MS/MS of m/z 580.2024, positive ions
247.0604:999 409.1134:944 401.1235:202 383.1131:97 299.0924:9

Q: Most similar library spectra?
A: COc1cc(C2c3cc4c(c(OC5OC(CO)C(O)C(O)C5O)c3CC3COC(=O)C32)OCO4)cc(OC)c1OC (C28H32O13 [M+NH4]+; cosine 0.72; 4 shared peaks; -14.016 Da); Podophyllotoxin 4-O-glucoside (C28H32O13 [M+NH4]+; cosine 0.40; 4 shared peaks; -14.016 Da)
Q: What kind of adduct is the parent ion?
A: [M+NH4]+
Q: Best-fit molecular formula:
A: C27H30O13
Q: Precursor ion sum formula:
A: C27H34NO13+
Q: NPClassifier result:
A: Shikimates and Phenylpropanoids / Lignans / Arylnaphthalene and aryltetralin lignans
Q: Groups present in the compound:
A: lactone, phenol, alcohol, methoxy, glycoside, benzene ring
Q: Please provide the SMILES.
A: COc1cc(C2c3cc4c(c(OC5OC(CO)C(O)C(O)C5O)c3CC3COC(=O)C32)OCO4)cc(OC)c1O
Q: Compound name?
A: alpha-peltatin-beta-D-glucoside
Q: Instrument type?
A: Orbitrap ID-X
Q: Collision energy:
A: 15% (normalized)
